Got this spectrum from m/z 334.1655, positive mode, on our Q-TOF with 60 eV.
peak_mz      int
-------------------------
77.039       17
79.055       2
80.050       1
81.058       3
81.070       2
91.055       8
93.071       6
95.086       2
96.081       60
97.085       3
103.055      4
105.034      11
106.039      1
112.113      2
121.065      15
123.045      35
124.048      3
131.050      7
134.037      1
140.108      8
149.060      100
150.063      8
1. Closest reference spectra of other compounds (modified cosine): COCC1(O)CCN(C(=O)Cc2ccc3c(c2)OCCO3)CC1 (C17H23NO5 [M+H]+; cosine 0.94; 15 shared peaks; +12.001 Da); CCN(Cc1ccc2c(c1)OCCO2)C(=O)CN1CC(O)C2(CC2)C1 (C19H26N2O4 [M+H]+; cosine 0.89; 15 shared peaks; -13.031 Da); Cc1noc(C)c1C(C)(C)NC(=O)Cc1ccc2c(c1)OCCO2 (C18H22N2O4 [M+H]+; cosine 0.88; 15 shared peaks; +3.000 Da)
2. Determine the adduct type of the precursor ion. [M+H]+
3. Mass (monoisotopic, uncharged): 333.1576
4. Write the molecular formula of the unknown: C18H23NO5
5. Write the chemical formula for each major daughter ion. 149.060 C9H9O2+; 123.045 C7H7O2+; 121.065 C8H9O+; 96.081 C6H10N+; 77.039 C6H5+
6. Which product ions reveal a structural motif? 91.055 = benzyl/tropylium, 77.039 = phenyl
7. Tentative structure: C(C(=O)N1CCCC(CCC(=O)O)C1)c1ccc2c(c1)OCCO2
